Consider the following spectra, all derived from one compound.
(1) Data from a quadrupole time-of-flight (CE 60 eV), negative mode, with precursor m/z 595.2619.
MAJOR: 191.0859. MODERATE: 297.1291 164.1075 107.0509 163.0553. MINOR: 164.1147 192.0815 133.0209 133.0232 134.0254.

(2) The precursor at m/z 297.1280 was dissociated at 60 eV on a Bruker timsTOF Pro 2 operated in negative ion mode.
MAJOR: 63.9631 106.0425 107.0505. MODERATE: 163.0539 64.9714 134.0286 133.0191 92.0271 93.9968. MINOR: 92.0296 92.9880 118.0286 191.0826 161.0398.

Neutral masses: 298.1346 from 595.2619 as [2M-H]-; 298.1353 from 297.1280 as [M-H]-.
Question: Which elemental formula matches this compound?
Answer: C14H22N2O3S
Question: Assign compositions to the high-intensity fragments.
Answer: from the [M-H]- precursor, 163.0539 C5H11N2O2S-, 107.0505 C7H7O-, 106.0425 C7H6O-, 64.9714 HO2S-, 63.9631 O2S-
Question: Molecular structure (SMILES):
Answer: CCN(C)S(=O)(=O)N(Cc1cccc(O)c1)CC1CC1
